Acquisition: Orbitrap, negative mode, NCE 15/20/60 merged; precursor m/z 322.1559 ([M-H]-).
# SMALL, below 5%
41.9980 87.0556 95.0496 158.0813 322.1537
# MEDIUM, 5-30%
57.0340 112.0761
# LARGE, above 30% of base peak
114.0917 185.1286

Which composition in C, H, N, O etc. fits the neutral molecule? C16H22FN3O3. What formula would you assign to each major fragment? 185.1286 C9H17N2O2-; 114.0917 C6H12NO-; 112.0761 C6H10NO-. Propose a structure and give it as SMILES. CCNC(=O)NC1CCCC(OC(=O)Nc2ccc(F)cc2)C1.
